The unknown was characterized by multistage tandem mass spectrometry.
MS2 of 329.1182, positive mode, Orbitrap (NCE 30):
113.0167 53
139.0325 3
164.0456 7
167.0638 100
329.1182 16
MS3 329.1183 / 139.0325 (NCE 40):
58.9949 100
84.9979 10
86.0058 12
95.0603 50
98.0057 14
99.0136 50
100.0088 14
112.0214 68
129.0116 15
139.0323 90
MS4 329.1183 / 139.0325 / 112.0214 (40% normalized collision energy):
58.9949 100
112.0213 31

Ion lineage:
C15H17N6OS+, minus C9H10N4O gives C6H7N2S+, minus CHN gives C5H6NS+
ADDUCT: [M+H]+
FORMULA: C15H16N6OS
SMILES: O=C(NC1CCN(c2nccs2)CC1)c1ccc2[nH]cnc2n1
